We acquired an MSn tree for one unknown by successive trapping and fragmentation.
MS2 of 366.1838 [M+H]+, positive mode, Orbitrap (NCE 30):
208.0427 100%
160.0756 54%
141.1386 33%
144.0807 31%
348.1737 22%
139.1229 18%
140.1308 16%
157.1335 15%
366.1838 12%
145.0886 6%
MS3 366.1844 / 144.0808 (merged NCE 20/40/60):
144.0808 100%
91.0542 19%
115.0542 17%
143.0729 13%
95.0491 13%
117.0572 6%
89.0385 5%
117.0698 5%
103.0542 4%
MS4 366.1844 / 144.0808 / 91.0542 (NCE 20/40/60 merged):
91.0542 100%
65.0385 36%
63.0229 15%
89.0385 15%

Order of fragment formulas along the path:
C18H28N3O3S+, minus C8H18N2O3S gives C10H10N+, minus C3H3N gives C7H7+
formula	C18H27N3O3S
smiles	C1CN(CC(C)(C)O)CCN1S(=O)(=O)c1c(C)n(C)c2ccccc12
